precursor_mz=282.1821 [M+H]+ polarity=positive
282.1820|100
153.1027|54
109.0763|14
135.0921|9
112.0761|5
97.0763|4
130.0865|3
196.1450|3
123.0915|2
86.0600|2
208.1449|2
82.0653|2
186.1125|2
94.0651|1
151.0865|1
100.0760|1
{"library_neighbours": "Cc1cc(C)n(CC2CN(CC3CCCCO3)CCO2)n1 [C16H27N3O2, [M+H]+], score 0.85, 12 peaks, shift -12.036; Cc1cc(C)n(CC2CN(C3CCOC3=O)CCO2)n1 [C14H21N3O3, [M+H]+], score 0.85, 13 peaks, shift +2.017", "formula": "C14H23N3O3", "fragments": "153.1027 C8H13N2O+, 135.0921 C8H11N2+, 130.0865 C6H12NO2+, 112.0761 C6H10NO+, 109.0763 C6H9N2+, 97.0763 C5H9N2+", "rdbe": "5", "smiles": "CCOCC(=O)N1CCOC(Cn2nc(C)cc2C)C1", "instrument": "Bruker timsTOF Pro 2", "collision_energy": "stepped 20/40/60 eV", "ccs": "162.4"}
